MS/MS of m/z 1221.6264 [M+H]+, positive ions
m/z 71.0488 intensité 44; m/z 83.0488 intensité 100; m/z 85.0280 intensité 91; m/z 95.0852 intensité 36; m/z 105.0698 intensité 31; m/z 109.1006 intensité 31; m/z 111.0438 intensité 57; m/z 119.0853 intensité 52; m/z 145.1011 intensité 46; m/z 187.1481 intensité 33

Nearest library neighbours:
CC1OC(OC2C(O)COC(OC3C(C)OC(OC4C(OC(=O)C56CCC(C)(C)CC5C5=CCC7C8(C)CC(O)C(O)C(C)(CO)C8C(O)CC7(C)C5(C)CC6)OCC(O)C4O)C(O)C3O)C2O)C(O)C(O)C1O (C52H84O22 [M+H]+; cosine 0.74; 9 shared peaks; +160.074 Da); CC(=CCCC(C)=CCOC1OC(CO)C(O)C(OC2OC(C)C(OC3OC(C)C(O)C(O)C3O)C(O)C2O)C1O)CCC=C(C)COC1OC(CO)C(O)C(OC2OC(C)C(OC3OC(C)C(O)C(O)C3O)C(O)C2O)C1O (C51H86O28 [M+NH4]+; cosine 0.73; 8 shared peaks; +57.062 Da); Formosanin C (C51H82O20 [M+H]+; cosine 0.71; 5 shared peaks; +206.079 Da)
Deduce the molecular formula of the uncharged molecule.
C59H96O26
Ion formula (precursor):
C59H97O26+
Neutral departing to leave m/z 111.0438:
C53H90O24
Which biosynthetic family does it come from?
Terpenoids / Triterpenoids
Suggested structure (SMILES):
CC1OC(OC2C(O)COC(OC3C(C)OC(OC4C(OC(=O)C56CCC(C)(C)CC5C5=CCC7C8(C)CC(O)C(OC9OC(C)C(O)C(O)C9O)C(C)(CO)C8CCC7(C)C5(C)CC6O)OC(C)C(O)C4O)C(O)C3O)C2O)C(O)C(O)C1O
Family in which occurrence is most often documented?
Asteraceae
Which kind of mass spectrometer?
Orbitrap ID-X
CE:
NCE 60
